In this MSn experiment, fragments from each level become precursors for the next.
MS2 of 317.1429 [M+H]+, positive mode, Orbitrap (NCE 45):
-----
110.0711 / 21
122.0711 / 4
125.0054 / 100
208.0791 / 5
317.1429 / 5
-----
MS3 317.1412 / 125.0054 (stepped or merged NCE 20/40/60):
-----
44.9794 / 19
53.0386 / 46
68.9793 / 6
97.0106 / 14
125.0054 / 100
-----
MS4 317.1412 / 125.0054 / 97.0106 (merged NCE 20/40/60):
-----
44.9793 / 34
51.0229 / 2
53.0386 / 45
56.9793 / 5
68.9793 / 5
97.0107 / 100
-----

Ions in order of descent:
C16H21N4OS+, minus C10H16N4 gives C6H5OS+, minus CO gives C5H5S+
Question: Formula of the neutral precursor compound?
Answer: C16H20N4OS
Question: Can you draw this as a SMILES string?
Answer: Cc1csc(C(=O)N2CCC(Nc3cc(C)ncn3)CC2)c1
